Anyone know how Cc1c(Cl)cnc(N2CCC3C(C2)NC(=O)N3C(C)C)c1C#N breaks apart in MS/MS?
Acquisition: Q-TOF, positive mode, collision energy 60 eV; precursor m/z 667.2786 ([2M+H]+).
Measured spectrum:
**HIGH [over 30%]** 334.143 [C16H21ClN5O+]; 292.097 [C13H15ClN5O+]; 275.070 [C13H12ClN4O+]
**MID [5 to 30%]** 232.064 [C12H11ClN3+]
CCS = 234.0
